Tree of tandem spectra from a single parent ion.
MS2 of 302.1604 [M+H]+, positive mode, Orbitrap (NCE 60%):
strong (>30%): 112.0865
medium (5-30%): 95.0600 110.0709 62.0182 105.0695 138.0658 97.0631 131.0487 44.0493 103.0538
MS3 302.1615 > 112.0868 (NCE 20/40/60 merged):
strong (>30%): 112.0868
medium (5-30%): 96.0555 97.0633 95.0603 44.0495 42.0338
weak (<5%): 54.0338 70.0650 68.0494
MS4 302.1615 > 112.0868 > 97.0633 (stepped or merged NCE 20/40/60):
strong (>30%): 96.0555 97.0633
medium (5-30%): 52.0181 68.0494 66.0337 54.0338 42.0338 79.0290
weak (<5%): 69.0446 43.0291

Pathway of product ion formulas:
C15H20N5O2+ -(C10H10N2O2)-> C5H10N3+ -(CH3)-> C4H7N3+
formula	C15H19N5O2
smiles	Cc1cn(C)nc1NC(=O)NCCc1cccc(C(N)=O)c1
